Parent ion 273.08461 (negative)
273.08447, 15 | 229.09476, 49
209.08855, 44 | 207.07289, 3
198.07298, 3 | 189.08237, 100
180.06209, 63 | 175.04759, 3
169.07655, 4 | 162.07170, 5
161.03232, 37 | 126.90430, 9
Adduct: [M-H]-
Candidate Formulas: C15H12F2N2O (+0.4 ppm), C12H13F3N2O2 (-3.7 ppm), C7H19N2O7P (-4.0 ppm), C12H19ClN2OS (+4.5 ppm); 14 CHNOPSFCl formulas within 5 ppm
Formula: C12H13F3N2O2
Fragments: 229.09476 C11H12F3N2-, 189.08237 C11H10FN2-, 180.06209 C10H8F2N-
Neutral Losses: CO2 (carbon dioxide) to 229.09476
Smiles: O=C(O)C1CCN(c2ccc(C(F)(F)F)cn2)CC1
Instrument: Orbitrap ID-X
Collision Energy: NCE 45%
